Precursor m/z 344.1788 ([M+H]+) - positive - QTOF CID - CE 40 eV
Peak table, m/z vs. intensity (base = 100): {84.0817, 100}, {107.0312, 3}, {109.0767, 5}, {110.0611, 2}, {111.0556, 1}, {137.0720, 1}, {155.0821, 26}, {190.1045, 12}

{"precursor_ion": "C16H24F2N3O3+", "fragments": "190.1045 C9H14F2NO+; 84.0817 C5H10N+", "diagnostic_ions": "84.0817 = tetrahydropyridinium (piperidine type)", "formula": "C16H23F2N3O3", "groups": "amide, piperidine", "smiles": "CC(F)(F)CC(=O)N1CCCCC1c1nnc(C2CCOCC2)o1", "name": "3,3-difluoro-1-{2-[5-(oxan-4-yl)-1,3,4-oxadiazol-2-yl]piperidin-1-yl}butan-1-one"}
